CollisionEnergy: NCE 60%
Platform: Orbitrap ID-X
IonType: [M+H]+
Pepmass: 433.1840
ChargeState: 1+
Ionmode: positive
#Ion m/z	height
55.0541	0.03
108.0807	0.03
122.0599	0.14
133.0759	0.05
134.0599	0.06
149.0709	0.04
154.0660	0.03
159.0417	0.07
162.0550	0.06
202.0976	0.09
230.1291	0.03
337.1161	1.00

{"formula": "C22H23F3N4O2", "smiles": "Cc1cc(-c2nnc(C3CCC3)o2)c(C)n1CC(=O)NCc1ccccc1C(F)(F)F"}
